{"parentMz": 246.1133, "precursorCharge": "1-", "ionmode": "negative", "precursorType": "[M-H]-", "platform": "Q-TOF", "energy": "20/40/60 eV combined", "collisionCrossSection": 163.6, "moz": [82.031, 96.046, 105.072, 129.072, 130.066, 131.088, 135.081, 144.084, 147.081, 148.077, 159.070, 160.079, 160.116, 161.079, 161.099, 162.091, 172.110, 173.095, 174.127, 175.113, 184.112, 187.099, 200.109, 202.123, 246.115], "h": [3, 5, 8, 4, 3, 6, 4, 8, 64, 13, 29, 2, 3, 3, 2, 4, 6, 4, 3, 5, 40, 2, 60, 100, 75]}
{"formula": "C14H17NO3", "smiles": "C=CCN(CC(=O)O)C(=O)c1cc(C)cc(C)c1"}
